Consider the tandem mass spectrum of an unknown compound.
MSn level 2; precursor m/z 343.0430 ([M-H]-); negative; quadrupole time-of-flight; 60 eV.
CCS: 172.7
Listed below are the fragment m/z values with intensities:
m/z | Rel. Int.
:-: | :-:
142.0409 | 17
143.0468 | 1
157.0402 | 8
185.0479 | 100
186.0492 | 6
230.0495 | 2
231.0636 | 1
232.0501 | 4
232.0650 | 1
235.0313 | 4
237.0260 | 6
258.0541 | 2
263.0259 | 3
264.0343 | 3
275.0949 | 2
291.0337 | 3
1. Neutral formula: C16H13ClN4OS
2. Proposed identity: 2-chloro-5-(methylsulfanyl)-N-[3-(4H-1,2,4-triazol-3-yl)phenyl]benzamide
3. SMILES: CSc1ccc(Cl)c(C(=O)Nc2cccc(-c3nnc[nH]3)c2)c1
